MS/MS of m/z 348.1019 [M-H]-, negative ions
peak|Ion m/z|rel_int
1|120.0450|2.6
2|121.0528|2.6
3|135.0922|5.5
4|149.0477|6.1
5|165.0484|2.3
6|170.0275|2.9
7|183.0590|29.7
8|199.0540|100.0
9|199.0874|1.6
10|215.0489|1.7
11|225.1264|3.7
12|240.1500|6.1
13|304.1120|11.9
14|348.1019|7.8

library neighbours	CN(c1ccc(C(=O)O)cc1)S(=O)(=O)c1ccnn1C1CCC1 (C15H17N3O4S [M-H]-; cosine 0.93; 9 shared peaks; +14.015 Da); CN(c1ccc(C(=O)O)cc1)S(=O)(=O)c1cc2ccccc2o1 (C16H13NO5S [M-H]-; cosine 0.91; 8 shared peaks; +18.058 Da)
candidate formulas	C16H19N3O4S (-1.3 ppm), C11H19F4N3O3S (+2.4 ppm), C11H22F2NO7P (-2.9 ppm), C16H22ClF2NOS (+3.7 ppm), C8H19Cl2F2N9 (-4.8 ppm); 44 CHNOPSFCl formulas within 5 ppm
formula	C16H19N3O4S
precursor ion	C16H18N3O4S-
fragments	304.1120 C15H18N3O2S-, 199.0540 C8H11N2O2S-, 183.0590 C8H11N2OS-, 149.0477 C8H7NO2-, 135.0922 C8H11N2-
neutral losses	CO2 (carbon dioxide) to 304.1120
smiles	CN(c1ccc(C(=O)O)cc1)S(=O)(=O)c1c2c(nn1C)CCCC2
instrument	Orbitrap ID-X
collision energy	30% (normalized)
